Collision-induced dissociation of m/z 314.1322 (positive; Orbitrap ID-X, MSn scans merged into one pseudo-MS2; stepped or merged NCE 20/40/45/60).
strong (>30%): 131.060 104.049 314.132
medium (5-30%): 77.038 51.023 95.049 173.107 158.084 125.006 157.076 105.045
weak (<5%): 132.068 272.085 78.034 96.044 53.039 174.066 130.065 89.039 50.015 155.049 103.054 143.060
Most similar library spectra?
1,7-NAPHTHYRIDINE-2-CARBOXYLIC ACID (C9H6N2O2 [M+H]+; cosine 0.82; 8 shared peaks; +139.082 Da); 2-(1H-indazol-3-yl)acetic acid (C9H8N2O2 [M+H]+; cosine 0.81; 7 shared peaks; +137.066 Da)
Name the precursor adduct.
[M+H]+
Formula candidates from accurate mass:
C17H19N3OS (+0.1 ppm), C12H22F2NO4P (-1.7 ppm), C13H22ClF2NO3 (-2.2 ppm), C14H20FN3O2S (-3.5 ppm); 13 CHNOPSFCl formulas within 5 ppm
Formula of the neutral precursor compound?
C17H19N3OS
RDB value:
10
Write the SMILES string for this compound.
Cc1ccc(C(=O)NCc2ccc3c(c2)ncn3C(C)C)s1
Any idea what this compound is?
5-METHYL-N-{[1-(PROPAN-2-YL)-1H-1,3-BENZODIAZOL-5-YL]METHYL}THIOPHENE-2-CARBOXAMIDE
